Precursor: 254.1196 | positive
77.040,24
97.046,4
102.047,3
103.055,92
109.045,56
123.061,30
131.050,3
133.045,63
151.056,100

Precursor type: [M+H]+. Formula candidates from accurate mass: C13H16FNO3 (+3.6 ppm), C10H21Cl2N3 (+4.2 ppm), C9H15N7S (+5.4 ppm); 15 CHNOPSFCl formulas within 10 ppm. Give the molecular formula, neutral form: C13H16FNO3. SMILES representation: C(C(=O)O)C(C)NC(=O)c1cc(F)ccc1CC. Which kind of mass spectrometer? Bruker timsTOF Pro 2. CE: 40 eV. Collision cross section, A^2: 155.9.
